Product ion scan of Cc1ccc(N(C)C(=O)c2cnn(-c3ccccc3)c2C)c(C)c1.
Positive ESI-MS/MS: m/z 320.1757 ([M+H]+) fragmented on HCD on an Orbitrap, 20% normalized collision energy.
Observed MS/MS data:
strong (>30%): 320.1755
medium (5-30%): 162.0912 185.0709
